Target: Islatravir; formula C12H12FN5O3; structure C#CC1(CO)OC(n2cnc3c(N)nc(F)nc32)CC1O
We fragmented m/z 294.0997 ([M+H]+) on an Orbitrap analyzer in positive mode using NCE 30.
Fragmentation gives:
strong (>30%): 154.0524 [C5H5FN5+]
medium (5-30%): 67.0540 [C5H7+] 95.0490 [C6H7O+]
weak (<5%): 69.0332 [C4H5O+] 123.0440 [C7H7O2+] 134.0462 [C5H4N5+]
